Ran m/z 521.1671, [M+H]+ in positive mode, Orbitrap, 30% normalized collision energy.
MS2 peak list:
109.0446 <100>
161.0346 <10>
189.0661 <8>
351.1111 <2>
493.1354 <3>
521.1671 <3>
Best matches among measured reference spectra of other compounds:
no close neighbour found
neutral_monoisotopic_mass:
520.1581
Which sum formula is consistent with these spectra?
C27H25FN4O4S
State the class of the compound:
Benzenoids > Benzene and substituted derivatives > Benzoic acids and derivatives
Annotation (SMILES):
CCOC(=O)c1ccc(-n2cc(Cc3cnc(OCC)nc3)c(=O)nc2SCc2ccc(F)cc2)cc1
